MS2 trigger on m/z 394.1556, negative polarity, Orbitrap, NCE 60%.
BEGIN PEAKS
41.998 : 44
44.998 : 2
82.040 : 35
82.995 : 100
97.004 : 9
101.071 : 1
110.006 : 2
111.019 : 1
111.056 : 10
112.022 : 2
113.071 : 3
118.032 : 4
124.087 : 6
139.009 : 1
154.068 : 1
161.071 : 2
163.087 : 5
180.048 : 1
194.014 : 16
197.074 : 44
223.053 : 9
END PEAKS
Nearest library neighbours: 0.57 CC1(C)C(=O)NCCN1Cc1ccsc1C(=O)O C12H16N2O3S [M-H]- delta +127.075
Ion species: [M+HCOO]-
What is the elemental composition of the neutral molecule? C16H23N5O2S
Fragment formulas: 41.998 CNO-
Anything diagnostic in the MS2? 41.998 = cyanate
Which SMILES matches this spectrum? CCCn1nccc1NC(=O)NC(CC)C(=O)NCc1cccs1
